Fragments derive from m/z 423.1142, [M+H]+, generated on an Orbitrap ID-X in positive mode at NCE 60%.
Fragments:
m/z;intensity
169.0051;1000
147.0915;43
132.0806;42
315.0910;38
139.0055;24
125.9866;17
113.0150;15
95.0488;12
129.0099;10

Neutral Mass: 422.1067
Precursor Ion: C20H24ClN2O4S+
Fragments: 169.0051 C8H6ClO2+; 147.0915 C9H11N2+; 132.0806 C9H10N+
Formula: C20H23ClN2O4S
Rdbe: 10
Groups: amide; methoxy; aniline nitrogen; sulfonamide; benzene ring; aryl chloride
Smiles: CCCS(=O)(=O)N1CCCc2cc(NC(=O)c3cc(Cl)ccc3OC)ccc21
Name: 5-chloro-2-methoxy-N-[1-(propane-1-sulfonyl)-1,2,3,4-tetrahydroquinolin-6-yl]benzamide
